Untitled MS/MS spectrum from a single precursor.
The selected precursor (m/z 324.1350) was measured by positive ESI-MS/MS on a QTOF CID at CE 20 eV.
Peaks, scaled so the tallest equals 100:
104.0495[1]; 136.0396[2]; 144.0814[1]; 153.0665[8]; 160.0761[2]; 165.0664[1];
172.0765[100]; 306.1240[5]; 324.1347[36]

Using [M+H]+, the arithmetic 324.1350 - 1.0073 gives 323.1277 Da for M.
Got 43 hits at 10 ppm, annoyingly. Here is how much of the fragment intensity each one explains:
C11H17N9OS +0.1 ppm, 100%
C15H18FN3O4 -1.3 ppm, 100%
C18H17N3O3 +2.3 ppm, 100%
C13H18ClN7O +4.9 ppm, 100%
C12H18N7O2P +5.5 ppm, 100%
Candidate C18H17N3O3 preferred (+2.3 ppm, RDBE 12); candidates such as C11H17N9OS achieve the same coverage only with more heteroatom kinds.
Observed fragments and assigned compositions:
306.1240 C18H16N3O2+, loss of water (H2O)
172.0765 C11H10NO+, loss of C7H8N2O2
153.0665 C7H9N2O2+, loss of C11H9NO
Suggested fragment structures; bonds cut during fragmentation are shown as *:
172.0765 *CCc1coc(-c2ccccc2)n1
153.0665 *NC(=O)c1cccc(OC)n1
This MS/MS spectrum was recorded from COc1cccc(C(=O)NCCc2coc(-c3ccccc3)n2)n1, which has the formula C18H17N3O3.
